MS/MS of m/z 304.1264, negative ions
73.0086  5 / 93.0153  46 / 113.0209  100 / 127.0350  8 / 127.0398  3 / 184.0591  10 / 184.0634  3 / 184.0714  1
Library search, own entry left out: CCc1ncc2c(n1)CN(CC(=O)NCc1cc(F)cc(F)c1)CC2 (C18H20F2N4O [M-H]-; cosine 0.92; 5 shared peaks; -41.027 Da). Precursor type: [M-H]-. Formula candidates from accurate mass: C16H17F2N3O (-1.0 ppm), C8H21F2N5O3S (+1.2 ppm), C11H20FN5O2S (+4.9 ppm), C10H19F4N3O3 (-8.4 ppm); 27 CHNOPSFCl formulas within 10 ppm. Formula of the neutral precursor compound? C16H17F2N3O. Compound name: N-[(3,5-difluorophenyl)methyl]-2-{[1-(pyridin-4-yl)ethyl]amino}acetamide. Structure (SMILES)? CC(NCC(=O)NCc1cc(F)cc(F)c1)c1ccncc1. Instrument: Bruker timsTOF Pro 2. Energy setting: 40 eV. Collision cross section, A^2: 173.8.
